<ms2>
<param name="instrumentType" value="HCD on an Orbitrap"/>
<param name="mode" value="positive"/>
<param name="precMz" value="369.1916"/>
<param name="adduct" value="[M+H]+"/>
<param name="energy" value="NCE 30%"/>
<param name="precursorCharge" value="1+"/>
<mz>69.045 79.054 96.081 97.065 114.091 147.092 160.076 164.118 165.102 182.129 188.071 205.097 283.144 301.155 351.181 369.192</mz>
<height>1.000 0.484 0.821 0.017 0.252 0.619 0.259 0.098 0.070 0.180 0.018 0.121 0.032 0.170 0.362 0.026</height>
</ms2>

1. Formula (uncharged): C20H24N4O3
2. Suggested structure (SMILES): O=C1CCc2cc(CC(=O)NC3CC(Cn4cccn4)CC3O)ccc2N1
